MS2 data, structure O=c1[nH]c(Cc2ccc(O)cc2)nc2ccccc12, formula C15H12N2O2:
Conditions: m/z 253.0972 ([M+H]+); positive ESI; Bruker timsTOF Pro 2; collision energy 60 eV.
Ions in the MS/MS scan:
77.039 70 C6H5+
79.055 9 C6H7+
92.051 8
102.035 32
104.050 7
105.034 7 C7H5O+
107.050 100 C7H7O+
120.045 8
129.046 10 C8H5N2+
130.030 8 C8H4NO+
130.040 7
132.045 14
152.062 4
160.063 2 C9H8N2O+
166.066 2
178.065 6
180.083 4
